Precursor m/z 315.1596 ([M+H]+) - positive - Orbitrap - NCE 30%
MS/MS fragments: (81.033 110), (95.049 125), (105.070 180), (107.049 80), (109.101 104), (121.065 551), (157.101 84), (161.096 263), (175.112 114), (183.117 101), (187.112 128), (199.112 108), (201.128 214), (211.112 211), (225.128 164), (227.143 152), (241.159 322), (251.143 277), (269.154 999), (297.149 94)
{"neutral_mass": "314.1518", "precursor_ion": "C19H23O4+", "fragments": "269.154 C18H21O2+, 241.159 C17H21O+, 121.065 C8H9O+", "formula": "C19H22O4", "rdbe": "9", "class": "Lipids and lipid-like molecules > Prenol lipids > Diterpenoids", "groups": "ketone, furan", "smiles": "CC1=CC(=O)CC2C1CCC(C)C21COC(c2ccoc2)C1=O"}
